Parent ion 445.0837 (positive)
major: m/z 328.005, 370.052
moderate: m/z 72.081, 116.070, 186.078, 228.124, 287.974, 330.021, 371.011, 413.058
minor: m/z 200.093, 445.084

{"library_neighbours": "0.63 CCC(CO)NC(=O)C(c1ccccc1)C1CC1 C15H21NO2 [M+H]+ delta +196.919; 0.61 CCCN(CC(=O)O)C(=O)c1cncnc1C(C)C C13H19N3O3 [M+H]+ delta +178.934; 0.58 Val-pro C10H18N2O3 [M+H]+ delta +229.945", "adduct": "[M+H]+", "formula": "C15H21IN6O2", "fragments": "371.011 C11H12IN6O+, 370.052 C13H17IN5+, 328.005 C10H11IN5+", "smiles": "N(CC(C)NC(=O)OC)c1nccc(-c2cn(C(C)C)nc2I)n1", "instrument": "Orbitrap ID-X", "collision_energy": "45% (normalized)"}
